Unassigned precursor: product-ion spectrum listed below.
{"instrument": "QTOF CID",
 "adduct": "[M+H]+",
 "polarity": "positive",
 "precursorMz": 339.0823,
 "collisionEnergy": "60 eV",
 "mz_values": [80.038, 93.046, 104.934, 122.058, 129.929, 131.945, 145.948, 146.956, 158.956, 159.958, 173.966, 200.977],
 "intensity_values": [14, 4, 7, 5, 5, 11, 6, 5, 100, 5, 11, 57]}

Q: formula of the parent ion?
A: C14H20BrN4O+
Q: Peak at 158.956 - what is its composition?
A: C4H4BrN2+
Q: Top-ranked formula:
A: C14H19BrN4O
Q: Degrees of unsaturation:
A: 7
Q: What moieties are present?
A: pyrazole; aryl bromide
Q: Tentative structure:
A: CC1CC(C)CC(c2nc(Cn3cc(Br)cn3)no2)C1
Q: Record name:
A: 3-[(4-bromo-1H-pyrazol-1-yl)methyl]-5-(3,5-dimethylcyclohexyl)-1,2,4-oxadiazole
